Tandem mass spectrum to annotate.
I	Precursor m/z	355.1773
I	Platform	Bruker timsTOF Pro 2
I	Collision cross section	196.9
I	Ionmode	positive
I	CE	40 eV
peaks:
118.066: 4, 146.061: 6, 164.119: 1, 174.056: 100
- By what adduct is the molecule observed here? [M+H]+
- Monoisotopic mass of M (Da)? 354.1692
- Assignment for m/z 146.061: C9H8NO+
- If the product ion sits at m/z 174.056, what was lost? C9H15N3O
- Molecular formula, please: C19H22N4O3
- Resolved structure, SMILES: Cc1nn(C)cc1C1OCCC1NC(=O)c1ccc2c(c1)CCC(=O)N2
